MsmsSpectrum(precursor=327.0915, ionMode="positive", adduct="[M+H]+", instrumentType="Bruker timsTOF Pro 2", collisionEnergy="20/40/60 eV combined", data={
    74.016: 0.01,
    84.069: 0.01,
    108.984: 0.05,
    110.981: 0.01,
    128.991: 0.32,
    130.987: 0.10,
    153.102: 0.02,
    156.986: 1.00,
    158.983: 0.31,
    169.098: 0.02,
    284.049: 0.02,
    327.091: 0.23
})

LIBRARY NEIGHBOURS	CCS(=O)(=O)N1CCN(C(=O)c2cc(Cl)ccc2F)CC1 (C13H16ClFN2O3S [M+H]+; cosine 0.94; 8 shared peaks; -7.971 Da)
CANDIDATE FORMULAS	C11H17F3N4S2 (-1.4 ppm), C15H16ClFN2O3 (+2.7 ppm), C8H19ClN8S2 (-6.3 ppm); 83 CHNOPSFCl formulas within 10 ppm
FORMULA	C15H16ClFN2O3
FRAGMENTS	156.986 C7H3ClFO+; 128.991 C6H3ClF+; 108.984 C6H2Cl+
SMILES	C1(=O)OCCC1N1CCN(C(=O)c2ccc(F)cc2Cl)CC1
